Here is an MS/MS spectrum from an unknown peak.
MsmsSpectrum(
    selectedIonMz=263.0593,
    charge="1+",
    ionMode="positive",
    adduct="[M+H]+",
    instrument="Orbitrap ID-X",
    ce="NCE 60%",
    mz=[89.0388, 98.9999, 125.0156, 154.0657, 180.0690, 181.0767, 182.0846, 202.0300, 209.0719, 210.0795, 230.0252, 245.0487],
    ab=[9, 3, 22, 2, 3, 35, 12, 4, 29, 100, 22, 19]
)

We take [M+H]+, so the intact neutral weighs 263.0593 - 1.0073 = 262.0520 Da.
Candidates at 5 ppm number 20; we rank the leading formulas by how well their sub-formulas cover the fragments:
C13H11ClN2O2 +4.3 ppm, 89%
C5H13Cl2FN6O +3.2 ppm, 66%
C12H11N2O3P +4.9 ppm, 50%
C10H14O6S +3.5 ppm, 21%
C8H8F2N4O4 +2.5 ppm, 20%
Fragment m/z 181.0767 (C12H9N2+) is derivable from C13H11ClN2O2 only; C5H13Cl2FN6O lacks the atoms for it.
Since C13H11ClN2O2 explains more fragment intensity than any rival, it was chosen (+4.3 ppm, RDBE 9).
Explained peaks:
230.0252 C12H7ClN2O+, loss of CH5O
210.0795 C13H10N2O+, loss of ClH2O
209.0719 C13H9N2O+, loss of ClH3O
181.0767 C12H9N2+, loss of CH3ClO2
125.0156 C7H6Cl+, loss of C6H6N2O2; chlorobenzyl
Which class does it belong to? Organoheterocyclic compounds > Pyridines and derivatives > Pyridinecarboxylic acids and derivatives
We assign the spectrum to Clonixin, formula C13H11ClN2O2, SMILES Cc1c(Cl)cccc1Nc1ncccc1C(=O)O.
